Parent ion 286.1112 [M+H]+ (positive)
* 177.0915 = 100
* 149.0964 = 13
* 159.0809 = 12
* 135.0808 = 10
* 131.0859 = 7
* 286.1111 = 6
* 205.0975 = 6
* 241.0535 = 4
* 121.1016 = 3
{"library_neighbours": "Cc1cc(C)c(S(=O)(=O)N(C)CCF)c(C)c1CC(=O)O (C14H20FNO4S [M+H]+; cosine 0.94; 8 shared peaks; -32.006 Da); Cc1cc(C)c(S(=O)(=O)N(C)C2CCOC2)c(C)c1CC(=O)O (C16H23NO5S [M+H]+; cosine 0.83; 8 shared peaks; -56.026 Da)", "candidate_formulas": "C11H13F2N5O2 (+0.7 ppm), C13H19NO4S (+1.6 ppm), C7H20N5O3PS (+5.2 ppm); 27 CHNOPSFCl formulas within 10 ppm", "formula": "C13H19NO4S", "precursor_ion": "C13H20NO4S+", "fragments": "177.0915 C11H13O2+, 159.0809 C11H11O+, 149.0964 C10H13O+, 135.0808 C9H11O+, 131.0859 C10H11+", "rdbe": "5", "smiles": "Cc1cc(C)c(S(=O)(=O)N(C)C)c(C)c1CC(=O)O", "instrument": "Bruker timsTOF Pro 2", "collision_energy": "20 eV", "ccs": "157.0"}
